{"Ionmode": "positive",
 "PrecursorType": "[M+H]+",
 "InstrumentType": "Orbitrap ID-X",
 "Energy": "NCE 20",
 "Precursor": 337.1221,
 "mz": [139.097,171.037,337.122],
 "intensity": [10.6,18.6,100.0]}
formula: C16H18ClFN4O
smiles: Cc1nnc(NC(=O)C(C)(C)c2ccc(Cl)cc2F)n1C1CC1
